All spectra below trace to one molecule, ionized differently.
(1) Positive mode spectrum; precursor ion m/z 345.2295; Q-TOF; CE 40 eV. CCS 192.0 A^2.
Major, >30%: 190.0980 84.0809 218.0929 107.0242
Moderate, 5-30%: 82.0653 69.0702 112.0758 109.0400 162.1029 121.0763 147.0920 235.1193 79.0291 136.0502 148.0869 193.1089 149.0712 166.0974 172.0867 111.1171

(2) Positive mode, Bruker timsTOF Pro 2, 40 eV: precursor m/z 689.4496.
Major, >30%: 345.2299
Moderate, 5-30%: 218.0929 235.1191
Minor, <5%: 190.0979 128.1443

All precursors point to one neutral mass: 344.2222 from 345.2295 as [M+H]+, 344.2212 from 689.4496 as [2M+H]+.
Q: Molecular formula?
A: C19H28N4O2
Q: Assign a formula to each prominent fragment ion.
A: from the [M+H]+ precursor, 218.0929 C11H12N3O2+, 190.0980 C10H12N3O+, 107.0242 C5H3N2O+, 84.0809 C5H10N+, 82.0653 C5H8N+
Q: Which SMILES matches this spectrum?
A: Cc1nc(C#N)c(N2CCC(C(=O)NC3CCCC(C)CC3)CC2)o1
